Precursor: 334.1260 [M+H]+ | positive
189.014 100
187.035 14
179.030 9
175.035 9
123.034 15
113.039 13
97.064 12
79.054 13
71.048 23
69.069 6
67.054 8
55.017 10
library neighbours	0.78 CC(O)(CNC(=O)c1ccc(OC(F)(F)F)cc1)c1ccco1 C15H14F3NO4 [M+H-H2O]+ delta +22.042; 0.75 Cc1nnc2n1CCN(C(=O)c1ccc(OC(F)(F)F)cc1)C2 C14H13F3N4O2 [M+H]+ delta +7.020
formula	C15H18F3NO4
fragments	71.048 C4H7O+, 69.069 C5H9+, 67.054 C5H7+, 55.017 C3H3O+
smiles	COCC(NC(=O)c1ccc(OC(F)(F)F)cc1)C1CCCO1
instrument	Orbitrap ID-X
collision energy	NCE 60
